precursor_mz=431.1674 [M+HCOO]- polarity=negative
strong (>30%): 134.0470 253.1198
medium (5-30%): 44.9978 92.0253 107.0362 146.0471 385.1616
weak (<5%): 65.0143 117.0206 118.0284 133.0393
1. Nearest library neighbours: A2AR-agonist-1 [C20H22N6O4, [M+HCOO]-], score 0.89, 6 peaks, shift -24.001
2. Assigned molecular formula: C18H22N6O4
3. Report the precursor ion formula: C19H23N6O6-
4. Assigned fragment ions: 385.1616 C18H21N6O4-; 146.0471 C6H4N5-; 134.0470 C5H4N5-
5. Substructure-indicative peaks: 134.0470 = deprotonated adenine
6. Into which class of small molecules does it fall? Nucleosides, nucleotides, and analogues > Purine nucleosides
7. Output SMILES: Nc1ccc(CCNc2ncnc3c2ncn3C2OC(CO)C(O)C2O)cc1
8. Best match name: APNEA
9. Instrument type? Orbitrap ID-X, MSn scans merged into one pseudo-MS2
10. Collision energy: merged NCE 15/20/40/60
